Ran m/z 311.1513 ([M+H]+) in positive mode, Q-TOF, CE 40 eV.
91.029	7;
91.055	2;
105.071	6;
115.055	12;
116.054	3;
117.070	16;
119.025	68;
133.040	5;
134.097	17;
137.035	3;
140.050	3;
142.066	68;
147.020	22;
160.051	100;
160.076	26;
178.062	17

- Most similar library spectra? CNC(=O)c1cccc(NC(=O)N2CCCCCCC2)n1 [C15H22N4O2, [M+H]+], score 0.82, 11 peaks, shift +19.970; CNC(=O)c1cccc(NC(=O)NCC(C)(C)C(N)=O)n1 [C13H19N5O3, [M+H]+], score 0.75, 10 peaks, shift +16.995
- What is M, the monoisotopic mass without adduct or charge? 310.1430
- Which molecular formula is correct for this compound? C17H18N4O2
- Ion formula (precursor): C17H19N4O2+
- Write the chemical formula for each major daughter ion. 160.051 C8H6N3O+; 142.066 C10H8N+; 119.025 C6H3N2O+
- Substructures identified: amide; urea; benzene ring; pyridine
- Give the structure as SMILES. CNC(=O)c1cccc(NC(=O)N2CCc3ccccc3C2)n1
